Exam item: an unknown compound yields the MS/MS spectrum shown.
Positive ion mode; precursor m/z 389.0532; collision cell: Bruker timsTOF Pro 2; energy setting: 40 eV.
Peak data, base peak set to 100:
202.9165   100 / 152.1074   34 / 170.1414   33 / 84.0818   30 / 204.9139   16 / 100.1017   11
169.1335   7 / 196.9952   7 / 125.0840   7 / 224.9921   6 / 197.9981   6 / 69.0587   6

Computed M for [M+H]+: 389.0532 - 1.0073 = 388.0459
Elemental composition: C15H21BrN2O3S, +0.8 ppm, RDBE 6.
Top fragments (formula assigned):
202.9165 C6H4BrOS+, loss of C9H18N2O2
170.1414 C9H18N2O+, loss of C6H4BrO2S
169.1335 C9H17N2O+, loss of C6H5BrO2S
152.1074 C9H14NO+, loss of C6H8BrNO2S
125.0840 C7H11NO+, loss of C8H11BrNO2S
84.0818 C5H10N+, loss of C10H12BrNO3S; tetrahydropyridinium (piperidine type)
69.0587 C4H7N+, loss of C11H15BrNO3S
Our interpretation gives 1-(3-aminopiperidin-1-yl)-2-(4-bromobenzenesulfonyl)-2-methylpropan-1-one (C15H21BrN2O3S): C1(N)CCCN(C(=O)C(C)(C)S(=O)(=O)c2ccc(Br)cc2)C1
